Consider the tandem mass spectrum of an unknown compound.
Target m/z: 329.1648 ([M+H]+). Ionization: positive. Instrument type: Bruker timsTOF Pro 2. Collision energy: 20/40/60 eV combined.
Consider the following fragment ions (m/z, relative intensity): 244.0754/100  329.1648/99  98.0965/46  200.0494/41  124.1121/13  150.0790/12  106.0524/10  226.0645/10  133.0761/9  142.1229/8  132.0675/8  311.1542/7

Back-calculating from [M+H]+, 329.1648 - 1.0073 yields a neutral mass of 328.1575 Da.
Mass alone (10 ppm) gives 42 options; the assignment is C14H24N4O3S, error +1.9 ppm, RDBE 5.
Peak-by-peak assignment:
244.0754 C9H14N3O3S+, loss of piperidine (C5H11N)
226.0645 C9H12N3O2S+, loss of C5H13NO
200.0494 C7H10N3O2S+, loss of C7H15NO
150.0790 C8H10N2O+, loss of C6H15N2O2S
142.1229 C8H16NO+, loss of C6H9N3O2S
133.0761 C8H9N2+, loss of C6H16N2O3S
124.1121 C8H14N+, loss of C6H11N3O3S
106.0524 C6H6N2+, loss of C8H19N2O3S
98.0965 C6H12N+, loss of C8H13N3O3S
Substructures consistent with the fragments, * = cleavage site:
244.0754 *CC(O)CNc1ccc(S(=O)(=O)NC)cn1
226.0645 *CC(*)CNc1ccc(S(=O)(=O)NC)cn1
200.0494 *CNc1ccc(S(=O)(=O)NC)cn1
150.0790 *CC(O)CNc1ccc(*)cn1
All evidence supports C14H24N4O3S with the connectivity CNS(=O)(=O)c1ccc(NCC(O)CN2CCCCC2)nc1.
